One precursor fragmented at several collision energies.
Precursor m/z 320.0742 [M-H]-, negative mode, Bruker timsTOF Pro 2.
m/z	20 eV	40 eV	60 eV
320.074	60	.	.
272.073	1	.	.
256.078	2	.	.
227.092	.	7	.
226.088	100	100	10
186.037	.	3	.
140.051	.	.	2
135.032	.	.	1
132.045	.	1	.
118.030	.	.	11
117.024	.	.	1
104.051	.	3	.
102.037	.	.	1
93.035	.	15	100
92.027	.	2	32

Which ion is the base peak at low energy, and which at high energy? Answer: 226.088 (C14H12NO2-) and 93.035 (C6H5O-), respectively.
Fragments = 226.088 C14H12NO2-, 118.030 C7H4NO-, 93.035 C6H5O-, 92.027 C6H4O-
Formula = C16H13F2NO4
Smiles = c1c(CNC(=O)c2cccc(OC(F)F)c2)cccc1C(=O)O
